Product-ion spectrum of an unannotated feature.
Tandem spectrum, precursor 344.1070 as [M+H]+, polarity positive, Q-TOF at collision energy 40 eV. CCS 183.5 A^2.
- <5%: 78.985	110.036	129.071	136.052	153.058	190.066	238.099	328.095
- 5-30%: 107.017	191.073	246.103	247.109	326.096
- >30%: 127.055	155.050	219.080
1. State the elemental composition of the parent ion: C17H18N3O3S+
2. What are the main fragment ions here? 326.096 C17H16N3O2S+; 155.050 C11H7O+; 127.055 C10H7+
3. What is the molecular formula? C17H17N3O3S
4. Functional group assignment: amide, benzene ring, pyrazole
5. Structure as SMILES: CS(=O)(=O)CCn1ccc(NC(=O)c2ccc3ccccc3c2)n1
